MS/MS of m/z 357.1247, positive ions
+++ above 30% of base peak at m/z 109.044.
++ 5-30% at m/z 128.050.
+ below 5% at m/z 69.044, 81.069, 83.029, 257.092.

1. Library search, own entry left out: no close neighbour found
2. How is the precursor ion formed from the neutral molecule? [M+H]+
3. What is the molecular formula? C19H17FN2O4
4. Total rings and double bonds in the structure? 12
5. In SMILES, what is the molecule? Cn1cc(OCc2ccc(F)cc2)c(=O)cc1C(=O)NCc1ccco1
6. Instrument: Orbitrap ID-X
7. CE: NCE 60%
